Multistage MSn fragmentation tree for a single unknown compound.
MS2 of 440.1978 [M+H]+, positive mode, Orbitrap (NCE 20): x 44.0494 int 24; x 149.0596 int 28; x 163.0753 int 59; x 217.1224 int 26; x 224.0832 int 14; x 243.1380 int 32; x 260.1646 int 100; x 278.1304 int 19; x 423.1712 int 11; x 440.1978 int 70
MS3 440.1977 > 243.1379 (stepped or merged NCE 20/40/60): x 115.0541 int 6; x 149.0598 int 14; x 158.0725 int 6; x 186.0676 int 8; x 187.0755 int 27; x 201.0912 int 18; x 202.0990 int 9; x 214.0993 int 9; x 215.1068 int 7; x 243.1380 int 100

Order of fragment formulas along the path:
C24H27FN3O4+ -(C8H8FN3O2)-> C16H19O2+
Formula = C24H26FN3O4
Smiles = CC1c2cc3c(cc2C2(CCCC2)CN1C(=O)Nc1ccc(F)c(C(N)=O)c1)OCCO3
